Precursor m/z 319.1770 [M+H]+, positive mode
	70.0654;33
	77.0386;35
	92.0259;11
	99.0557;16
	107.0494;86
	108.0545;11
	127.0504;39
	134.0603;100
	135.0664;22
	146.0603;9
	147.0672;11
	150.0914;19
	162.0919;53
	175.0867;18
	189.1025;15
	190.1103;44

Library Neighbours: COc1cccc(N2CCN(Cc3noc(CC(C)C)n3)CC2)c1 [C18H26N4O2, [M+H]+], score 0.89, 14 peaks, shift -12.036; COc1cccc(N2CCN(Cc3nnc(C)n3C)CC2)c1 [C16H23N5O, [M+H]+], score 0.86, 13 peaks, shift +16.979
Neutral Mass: 318.1692
Formula: C16H22N4O3
Precursor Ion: C16H23N4O3+
Fragments: 190.1103 C11H14N2O+; 162.0919 C10H12NO+; 134.0603 C8H8NO+; 127.0504 C5H7N2O2+; 107.0494 C7H7O+
Smiles: COc1cccc(N2CCN(CC(=O)N3CCNC3=O)CC2)c1
Name: 1-{2-[4-(3-methoxyphenyl)piperazin-1-yl]acetyl}imidazolidin-2-one
Instrument: Bruker timsTOF Pro 2
Collision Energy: 60 eV
Ccs: 180.8
